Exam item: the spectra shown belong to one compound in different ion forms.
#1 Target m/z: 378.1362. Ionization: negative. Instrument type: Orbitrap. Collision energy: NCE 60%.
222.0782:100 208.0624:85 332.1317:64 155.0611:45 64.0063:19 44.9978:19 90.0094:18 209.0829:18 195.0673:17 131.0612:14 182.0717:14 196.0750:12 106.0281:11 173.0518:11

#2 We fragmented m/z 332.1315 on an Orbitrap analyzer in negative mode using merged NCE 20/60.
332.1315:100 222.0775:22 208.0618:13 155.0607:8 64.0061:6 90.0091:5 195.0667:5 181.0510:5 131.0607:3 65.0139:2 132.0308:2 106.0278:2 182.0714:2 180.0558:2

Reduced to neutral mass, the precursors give 333.1380 from 378.1362 as [M+HCOO]-; 333.1388 from 332.1315 as [M-H]-.
MolecularFormula:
C19H16FN5
Annotate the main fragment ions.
from the [M-H]- precursor, 222.0775 C12H8N5-; 208.0618 C11H6N5-; 195.0667 C11H7N4-
Proposed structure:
Cc1ccccc1-n1ncc2c(NCc3ccc(F)cc3)ncnc21
